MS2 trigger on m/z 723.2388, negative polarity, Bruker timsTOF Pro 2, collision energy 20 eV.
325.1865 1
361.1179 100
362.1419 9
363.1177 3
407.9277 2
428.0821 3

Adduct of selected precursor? [2M-H]-
Provide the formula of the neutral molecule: C19H17F3N2O2
Precursor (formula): C38H33F6N4O4-
Ring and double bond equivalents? 11
